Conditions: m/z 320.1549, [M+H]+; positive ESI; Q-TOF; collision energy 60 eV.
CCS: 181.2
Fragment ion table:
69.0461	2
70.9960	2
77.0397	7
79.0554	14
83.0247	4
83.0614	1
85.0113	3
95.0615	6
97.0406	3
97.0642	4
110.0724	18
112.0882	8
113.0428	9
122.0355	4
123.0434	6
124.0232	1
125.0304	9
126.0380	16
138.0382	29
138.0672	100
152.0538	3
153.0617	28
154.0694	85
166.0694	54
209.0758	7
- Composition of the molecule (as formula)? C15H21N5OS
- Annotate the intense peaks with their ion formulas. 166.0694 C9H12NS+, 154.0694 C8H12NS+, 153.0617 C8H11NS+, 138.0672 C6H8N3O+, 138.0382 C7H8NS+
- Annotation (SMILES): Cc1cc(NC(=O)NCCc2nc3c(s2)CCCC3)n(C)n1
